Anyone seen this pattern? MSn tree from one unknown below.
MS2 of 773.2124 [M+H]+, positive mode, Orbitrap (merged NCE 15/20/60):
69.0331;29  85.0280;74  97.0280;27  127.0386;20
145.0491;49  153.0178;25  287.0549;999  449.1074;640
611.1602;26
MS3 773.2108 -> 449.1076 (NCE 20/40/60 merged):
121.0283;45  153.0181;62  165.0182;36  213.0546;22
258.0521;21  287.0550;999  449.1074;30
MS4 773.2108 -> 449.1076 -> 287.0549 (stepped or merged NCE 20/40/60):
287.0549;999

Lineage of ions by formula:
C33H41O21+ -(C12H20O10)-> C21H21O11+ -(C6H10O5)-> C15H11O6+
FORMULA	C33H40O21
CLASS	Phenylpropanoids and polyketides / Flavonoids
NP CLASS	Shikimates and Phenylpropanoids / Flavonoids / Flavonols
NAME	Kaempferol 3-sophoroside-7-glucoside
SMILES	O=c1c(OC2OC(CO)C(O)C(O)C2OC2OC(CO)C(O)C(O)C2O)c(-c2ccc(O)cc2)oc2cc(OC3OC(CO)C(O)C(O)C3O)cc(O)c12
REPORTED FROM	Equisetum ramosissimum, Crocus sativus, Brassica napus and 4 more
